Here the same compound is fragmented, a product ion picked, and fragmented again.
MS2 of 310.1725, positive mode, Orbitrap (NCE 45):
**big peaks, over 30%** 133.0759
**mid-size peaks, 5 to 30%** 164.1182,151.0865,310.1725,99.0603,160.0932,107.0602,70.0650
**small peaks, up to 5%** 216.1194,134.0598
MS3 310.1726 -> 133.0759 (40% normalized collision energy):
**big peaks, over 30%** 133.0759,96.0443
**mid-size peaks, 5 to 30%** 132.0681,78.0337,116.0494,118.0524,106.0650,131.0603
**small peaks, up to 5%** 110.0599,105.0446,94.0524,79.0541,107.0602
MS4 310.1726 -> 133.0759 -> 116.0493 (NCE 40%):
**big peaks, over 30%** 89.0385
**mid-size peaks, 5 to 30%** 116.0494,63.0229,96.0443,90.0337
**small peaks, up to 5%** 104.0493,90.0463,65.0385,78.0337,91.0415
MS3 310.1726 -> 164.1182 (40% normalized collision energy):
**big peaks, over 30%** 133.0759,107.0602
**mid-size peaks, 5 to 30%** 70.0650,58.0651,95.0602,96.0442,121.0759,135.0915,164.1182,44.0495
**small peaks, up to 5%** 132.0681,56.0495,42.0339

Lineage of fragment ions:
C16H22F2N3O+ -(C8H13F2NO)-> C8H9N2+ -(H3N)-> C8H6N+
C16H22F2N3O+ -(C7H8F2O)-> C9H14N3+
Precursor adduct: [M+H]+. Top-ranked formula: C16H21F2N3O. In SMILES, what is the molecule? CN(C(=O)C1CCC(F)(F)CC1)C1CN(c2ccccn2)C1.
